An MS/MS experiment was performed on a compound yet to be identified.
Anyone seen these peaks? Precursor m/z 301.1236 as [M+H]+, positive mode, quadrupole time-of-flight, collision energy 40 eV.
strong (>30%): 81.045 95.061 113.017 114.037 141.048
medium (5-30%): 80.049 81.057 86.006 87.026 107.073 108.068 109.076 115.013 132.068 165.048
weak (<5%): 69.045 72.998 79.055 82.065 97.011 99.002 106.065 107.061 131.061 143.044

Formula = C14H16N6S
Smiles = [nH]1cc(CCCSc2nnnn2-c2ccc(C)cc2)cn1
